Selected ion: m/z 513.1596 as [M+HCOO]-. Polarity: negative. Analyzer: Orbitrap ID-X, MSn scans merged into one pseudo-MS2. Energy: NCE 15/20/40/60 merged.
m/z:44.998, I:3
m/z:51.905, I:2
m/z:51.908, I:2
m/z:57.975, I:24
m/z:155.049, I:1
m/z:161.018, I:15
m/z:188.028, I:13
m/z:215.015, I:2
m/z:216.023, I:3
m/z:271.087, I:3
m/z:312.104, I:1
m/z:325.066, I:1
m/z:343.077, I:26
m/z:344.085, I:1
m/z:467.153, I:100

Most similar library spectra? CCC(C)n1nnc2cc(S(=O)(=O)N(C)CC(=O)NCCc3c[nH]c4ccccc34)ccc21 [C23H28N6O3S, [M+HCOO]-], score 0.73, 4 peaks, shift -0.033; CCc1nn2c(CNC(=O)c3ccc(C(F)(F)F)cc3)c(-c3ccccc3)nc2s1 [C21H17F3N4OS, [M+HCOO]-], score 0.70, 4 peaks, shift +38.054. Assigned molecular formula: C27H24N4O2S. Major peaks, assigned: 467.153 C27H23N4O2S-; 188.028 C9H6N3S-; 161.018 C8H5N2S-. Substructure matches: amide, alcohol, tertiary amine, benzene ring, pyrrolidine, imidazole, thiazole. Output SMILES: c1(-c2cn3c(CN4CCC(O)C4)csc3n2)ccccc1NC(=O)c1ccc2ccccc2c1.
